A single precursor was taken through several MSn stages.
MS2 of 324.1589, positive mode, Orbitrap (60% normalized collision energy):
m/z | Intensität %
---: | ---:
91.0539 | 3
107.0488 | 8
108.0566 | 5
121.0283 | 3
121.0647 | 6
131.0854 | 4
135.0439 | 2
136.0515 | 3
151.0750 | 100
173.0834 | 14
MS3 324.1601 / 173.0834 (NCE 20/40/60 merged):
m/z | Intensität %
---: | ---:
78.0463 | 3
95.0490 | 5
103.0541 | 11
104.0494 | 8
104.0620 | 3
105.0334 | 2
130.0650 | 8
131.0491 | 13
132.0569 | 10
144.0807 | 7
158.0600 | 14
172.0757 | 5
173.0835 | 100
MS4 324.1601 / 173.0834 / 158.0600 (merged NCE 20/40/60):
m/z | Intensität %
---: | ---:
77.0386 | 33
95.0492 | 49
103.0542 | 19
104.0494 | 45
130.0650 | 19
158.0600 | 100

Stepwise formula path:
C20H22NO3+, minus C9H11O2 gives C11H11NO+, minus CH3 gives C10H8NO+
ADDUCT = [M+H]+
FORMULA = C20H21NO3
SMILES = COc1ccc(CCc2cc(=O)c3ccccc3n2C)cc1OC
